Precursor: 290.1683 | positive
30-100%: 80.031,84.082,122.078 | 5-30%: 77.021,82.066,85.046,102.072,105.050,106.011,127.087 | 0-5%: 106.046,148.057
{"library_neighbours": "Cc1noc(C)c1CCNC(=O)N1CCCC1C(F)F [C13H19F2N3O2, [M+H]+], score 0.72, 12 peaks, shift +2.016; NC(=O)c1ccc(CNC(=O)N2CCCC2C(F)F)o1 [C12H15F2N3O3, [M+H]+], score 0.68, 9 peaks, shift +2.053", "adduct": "[M+H]+", "formula": "C13H21F2N3O2", "fragments": "122.078 C5H10F2N+, 84.082 C5H10N+, 80.031 C2H4F2N+", "diagnostic_ions": "84.082 = tetrahydropyridinium (piperidine type)", "smiles": "CC(=O)N1CCC(NC(=O)N2CCCC2C(F)F)CC1", "instrument": "Bruker timsTOF Pro 2", "collision_energy": "60 eV", "ccs": "162.8"}
